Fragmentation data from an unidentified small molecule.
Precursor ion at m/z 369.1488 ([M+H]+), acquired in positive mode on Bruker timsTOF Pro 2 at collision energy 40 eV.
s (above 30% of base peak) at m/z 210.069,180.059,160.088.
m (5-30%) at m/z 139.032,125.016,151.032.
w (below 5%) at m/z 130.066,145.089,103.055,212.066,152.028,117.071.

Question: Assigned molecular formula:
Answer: C20H21ClN4O
Question: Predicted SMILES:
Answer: Cn1c(CN2CCOC(c3ccc(Cl)cc3)C2)nnc1-c1ccccc1
